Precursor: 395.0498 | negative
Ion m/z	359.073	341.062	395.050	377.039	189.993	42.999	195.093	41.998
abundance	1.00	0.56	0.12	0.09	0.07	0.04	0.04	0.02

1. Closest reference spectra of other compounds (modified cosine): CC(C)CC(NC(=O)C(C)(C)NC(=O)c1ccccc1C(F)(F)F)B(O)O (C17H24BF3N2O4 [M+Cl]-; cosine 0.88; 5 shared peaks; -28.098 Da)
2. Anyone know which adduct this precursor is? [M+Cl]-
3. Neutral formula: C14H19BCl2N2O4
4. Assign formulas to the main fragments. 359.073 C14H18BCl2N2O4-; 341.062 C14H16BCl2N2O3-; 42.999 BO2-
5. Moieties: amide, benzene ring, aryl chloride
6. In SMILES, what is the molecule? CC(C)CC(NC(=O)CNC(=O)c1cc(Cl)ccc1Cl)B(O)O
7. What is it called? Ixazomib
8. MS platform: Orbitrap ID-X
9. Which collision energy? merged NCE 15/20/60
